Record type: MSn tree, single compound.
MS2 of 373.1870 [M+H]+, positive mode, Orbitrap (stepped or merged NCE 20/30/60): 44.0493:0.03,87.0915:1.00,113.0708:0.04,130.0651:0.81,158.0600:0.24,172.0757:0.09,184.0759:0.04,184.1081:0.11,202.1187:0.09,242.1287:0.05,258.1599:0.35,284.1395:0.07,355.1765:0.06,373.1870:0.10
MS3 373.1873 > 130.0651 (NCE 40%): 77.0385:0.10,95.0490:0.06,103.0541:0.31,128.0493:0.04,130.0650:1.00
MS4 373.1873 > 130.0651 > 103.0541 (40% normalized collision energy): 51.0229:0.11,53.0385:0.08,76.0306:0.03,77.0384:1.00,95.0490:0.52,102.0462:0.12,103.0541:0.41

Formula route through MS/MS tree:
C19H25N4O4+ -(C10H17N3O4)-> C9H8N+ -(CHN)-> C8H7+
FORMULA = C19H24N4O4
CLASS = Indoles and derivatives / Tryptamines and derivatives
SMILES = O=C(O)CCNC(=O)N1CCN(C(=O)CCc2c[nH]c3ccccc23)CC1
